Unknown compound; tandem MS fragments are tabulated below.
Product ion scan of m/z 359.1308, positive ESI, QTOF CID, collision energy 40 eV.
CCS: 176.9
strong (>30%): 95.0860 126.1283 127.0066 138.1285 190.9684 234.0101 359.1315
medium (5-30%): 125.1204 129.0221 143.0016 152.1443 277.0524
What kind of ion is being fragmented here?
[M+H]+
Top-ranked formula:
C15H23ClN4O2S
Inferred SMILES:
CN1CCN(S(=O)(=O)c2cc(Cl)cnc2N)C2(CCCCC2)C1
Give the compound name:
5-chloro-3-({4-methyl-1,4-diazaspiro[5.5]undecan-1-yl}sulfonyl)pyridin-2-amine
